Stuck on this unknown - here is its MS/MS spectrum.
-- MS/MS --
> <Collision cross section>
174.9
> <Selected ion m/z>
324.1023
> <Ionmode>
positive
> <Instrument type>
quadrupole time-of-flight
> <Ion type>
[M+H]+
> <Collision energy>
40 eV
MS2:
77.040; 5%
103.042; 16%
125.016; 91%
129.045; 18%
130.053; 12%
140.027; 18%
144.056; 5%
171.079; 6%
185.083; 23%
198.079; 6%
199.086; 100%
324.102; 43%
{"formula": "C17H14ClN5", "smiles": "Cc1nnc2c3ccccc3c(NCc3ccccc3Cl)nn12"}
